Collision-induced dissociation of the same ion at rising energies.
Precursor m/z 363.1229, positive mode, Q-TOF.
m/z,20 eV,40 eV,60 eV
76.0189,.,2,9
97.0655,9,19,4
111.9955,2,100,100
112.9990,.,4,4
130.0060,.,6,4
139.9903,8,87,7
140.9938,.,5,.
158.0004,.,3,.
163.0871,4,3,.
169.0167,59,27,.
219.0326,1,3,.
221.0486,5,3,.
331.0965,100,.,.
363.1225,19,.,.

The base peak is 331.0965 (C16H16ClN4O2+) when the collision energy is low and 111.9955 (C5H3ClN+) when it is high.
Selected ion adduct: [M+H]+. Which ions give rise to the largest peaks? 331.0965 C16H16ClN4O2+, 169.0167 C7H6ClN2O+, 139.9903 C6H3ClNO+, 111.9955 C5H3ClN+, 97.0655 C6H9O+. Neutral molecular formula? C17H19ClN4O3. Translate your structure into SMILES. COC1(c2nc(C3CC3)no2)CCN(C(=O)c2ccc(Cl)cn2)CC1. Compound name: 5-chloro-2-[4-(3-cyclopropyl-1,2,4-oxadiazol-5-yl)-4-methoxypiperidine-1-carbonyl]pyridine.
